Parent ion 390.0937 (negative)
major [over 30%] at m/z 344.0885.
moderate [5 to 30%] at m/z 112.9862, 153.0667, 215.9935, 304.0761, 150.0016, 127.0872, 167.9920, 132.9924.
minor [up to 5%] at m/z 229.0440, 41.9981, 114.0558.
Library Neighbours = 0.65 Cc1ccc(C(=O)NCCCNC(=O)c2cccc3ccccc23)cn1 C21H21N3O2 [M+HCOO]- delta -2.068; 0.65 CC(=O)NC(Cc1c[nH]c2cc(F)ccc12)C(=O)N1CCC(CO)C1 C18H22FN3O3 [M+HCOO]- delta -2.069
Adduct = [M+HCOO]-
Candidate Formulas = C12H19F4N3S2 (-0.5 ppm), C14H17F2N3O3S (-1.1 ppm), C11H18F3N3O4S (-4.4 ppm); 37 CHNOPSFCl formulas within 5 ppm
Formula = C14H17F2N3O3S
Fragments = 344.0885 C14H16F2N3O3S-; 153.0667 C7H9N2O2-; 112.9862 C5H2FS-
Diagnostic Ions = 41.9981 = cyanate
Rdbe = 7
Smiles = CNC(=O)C1CCCN1C(=O)CNC(=O)c1ccsc1C(F)F
Instrument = Orbitrap ID-X, MSn scans merged into one pseudo-MS2
Collision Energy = NCE 15/20/40/60 merged
